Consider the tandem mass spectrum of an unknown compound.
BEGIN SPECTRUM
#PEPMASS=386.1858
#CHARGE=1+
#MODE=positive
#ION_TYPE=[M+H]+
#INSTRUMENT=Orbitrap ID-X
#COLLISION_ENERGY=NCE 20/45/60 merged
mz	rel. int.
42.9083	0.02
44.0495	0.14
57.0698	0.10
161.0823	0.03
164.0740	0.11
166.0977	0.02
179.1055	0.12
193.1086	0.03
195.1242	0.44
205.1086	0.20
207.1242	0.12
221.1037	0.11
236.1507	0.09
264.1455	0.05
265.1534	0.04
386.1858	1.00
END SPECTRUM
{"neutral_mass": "385.1784", "precursor_ion": "C16H28N5O4S+", "formula": "C16H27N5O4S", "groups": "amide, aniline nitrogen, sulfonamide, morpholine, pyrimidine", "smiles": "CCCCS(=O)(=O)N(C)CC(=O)NCc1nccc(N2CCOCC2)n1"}
